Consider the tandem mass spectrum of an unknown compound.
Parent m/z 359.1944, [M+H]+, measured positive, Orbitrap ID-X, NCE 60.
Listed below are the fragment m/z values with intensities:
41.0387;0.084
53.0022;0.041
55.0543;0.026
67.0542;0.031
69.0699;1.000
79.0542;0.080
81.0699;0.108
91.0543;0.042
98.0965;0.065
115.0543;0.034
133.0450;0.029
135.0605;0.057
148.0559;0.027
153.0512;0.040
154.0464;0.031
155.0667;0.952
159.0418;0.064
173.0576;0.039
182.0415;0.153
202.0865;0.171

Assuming [M+H]+, subtracting the adduct gives 359.1944 - 1.0073 = 358.1871 Da for the neutral.
Formula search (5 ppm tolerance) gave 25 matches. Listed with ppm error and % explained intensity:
C18H25F3N2O2 +0.9 ppm, 94%
C16H30N4OS2 +2.8 ppm, 86%
C21H24F2N2O +4.1 ppm, 91%
C21H24F2N2O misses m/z 159.0418; C18H25F3N2O2 gets it as C8H6F3+.
The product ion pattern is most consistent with C18H25F3N2O2 (mass error +0.9 ppm, RDBE 6).
Formulas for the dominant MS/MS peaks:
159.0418 C8H6F3+, loss of C10H20N2O2
155.0667 C9H9F2+, loss of C9H17FN2O2
135.0605 C9H8F+, loss of C9H18F2N2O2
98.0965 C6H12N+, loss of C12H14F3NO2
91.0543 C7H7+, loss of C11H19F3N2O2; benzyl/tropylium
81.0699 C6H9+, loss of C12H17F3N2O2
79.0542 C6H7+, loss of C12H19F3N2O2
69.0699 C5H9+, loss of C13H17F3N2O2
41.0387 C3H5+, loss of C15H21F3N2O2
Solution: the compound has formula C18H25F3N2O2 and SMILES CC(CCNC(=O)N1CC(C(C)(C)O)C1)c1cccc(C(F)(F)F)c1.
